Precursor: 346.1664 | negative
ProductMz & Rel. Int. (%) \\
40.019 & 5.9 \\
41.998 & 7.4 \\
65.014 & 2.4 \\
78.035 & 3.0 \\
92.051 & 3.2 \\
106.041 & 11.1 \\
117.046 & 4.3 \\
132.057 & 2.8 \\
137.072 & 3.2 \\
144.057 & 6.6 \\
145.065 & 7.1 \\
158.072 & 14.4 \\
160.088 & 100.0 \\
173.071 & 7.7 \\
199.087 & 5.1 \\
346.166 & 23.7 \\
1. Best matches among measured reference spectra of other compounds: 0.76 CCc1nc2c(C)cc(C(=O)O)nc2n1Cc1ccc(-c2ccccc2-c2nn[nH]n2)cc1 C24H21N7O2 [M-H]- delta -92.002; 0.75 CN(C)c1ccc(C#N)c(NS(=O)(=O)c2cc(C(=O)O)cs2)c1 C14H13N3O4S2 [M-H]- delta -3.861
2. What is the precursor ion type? [M-H]-
3. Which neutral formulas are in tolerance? C11H27ClFN5O4 (+0.3 ppm), C10H27FN5O5P (+0.8 ppm), C12H22F5N5O (-2.2 ppm), C20H21N5O (-2.7 ppm), C13H26N5O4P (+4.1 ppm); 21 CHNOPSFCl formulas within 5 ppm
4. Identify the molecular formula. C20H21N5O
5. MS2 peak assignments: 173.071 C10H9N2O-; 160.088 C9H10N3-; 158.072 C9H8N3-; 145.065 C8H7N3-; 41.998 CNO-
6. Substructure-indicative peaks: 41.998 = cyanate
7. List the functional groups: amide; benzene ring; indole; pyrazole; pyrimidine
8. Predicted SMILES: Cc1cc2ncc(CCCNC(=O)Cn3ccc4ccccc43)cn2n1
9. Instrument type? Orbitrap ID-X, MSn scans merged into one pseudo-MS2
10. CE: merged NCE 20/30/40/60
